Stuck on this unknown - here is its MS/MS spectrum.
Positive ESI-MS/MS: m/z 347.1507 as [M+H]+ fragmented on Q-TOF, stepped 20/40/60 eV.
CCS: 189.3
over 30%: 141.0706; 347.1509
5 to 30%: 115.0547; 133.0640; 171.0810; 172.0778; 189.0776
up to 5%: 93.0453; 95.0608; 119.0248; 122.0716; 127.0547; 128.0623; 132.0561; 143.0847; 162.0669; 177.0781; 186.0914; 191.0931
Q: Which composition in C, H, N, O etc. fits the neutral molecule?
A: C20H18N4O2
Q: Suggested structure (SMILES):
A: COc1ccc2ccccc2c1CNC(=O)c1ccc2nnc(C)n2c1
